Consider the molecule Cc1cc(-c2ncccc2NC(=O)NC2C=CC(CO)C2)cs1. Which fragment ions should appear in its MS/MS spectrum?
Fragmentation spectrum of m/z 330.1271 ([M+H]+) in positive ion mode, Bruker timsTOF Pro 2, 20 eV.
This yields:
79.055   5 = C6H7+, 114.092   11 = C6H12NO+, 191.064   13 = C10H11N2S+, 217.044   100 = C11H9N2OS+, 219.039   6, 234.070   25 = C11H12N3OS+, 330.128   30 = C17H20N3O2S+
